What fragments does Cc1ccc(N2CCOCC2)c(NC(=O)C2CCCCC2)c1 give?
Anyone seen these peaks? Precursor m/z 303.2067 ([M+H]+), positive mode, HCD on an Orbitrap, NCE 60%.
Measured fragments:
strong (>30%): 83.0852 [C6H11+] 55.0539 [C4H7+]
medium (5-30%): 202.1104 [C12H14N2O+] 193.1338 [C11H17N2O+]
weak (<5%): 172.0998 [C11H12N2+] 147.0916 [C9H11N2+] 132.0680 [C8H8N2+]
